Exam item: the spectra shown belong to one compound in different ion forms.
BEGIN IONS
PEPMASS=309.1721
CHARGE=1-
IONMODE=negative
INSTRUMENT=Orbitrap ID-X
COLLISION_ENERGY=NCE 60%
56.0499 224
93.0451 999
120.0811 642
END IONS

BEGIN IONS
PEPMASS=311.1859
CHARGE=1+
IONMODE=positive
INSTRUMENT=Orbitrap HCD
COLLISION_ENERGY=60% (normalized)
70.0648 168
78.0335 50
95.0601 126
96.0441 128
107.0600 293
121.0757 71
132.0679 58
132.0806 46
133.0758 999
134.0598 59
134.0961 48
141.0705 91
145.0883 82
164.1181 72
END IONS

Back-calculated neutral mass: 310.1794 from 309.1721 as [M-H]-; 310.1786 from 311.1859 as [M+H]+.
Write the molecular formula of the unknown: C18H22N4O. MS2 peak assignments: from the [M-H]- precursor, 93.0451 C5H5N2-; 56.0499 C3H6N-. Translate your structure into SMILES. Cc1cc(NC(=O)N(C)C2CN(c3ccccn3)C2)ccc1C. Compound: 1-(3,4-dimethylphenyl)-3-methyl-3-[1-(pyridin-2-yl)azetidin-3-yl]urea.
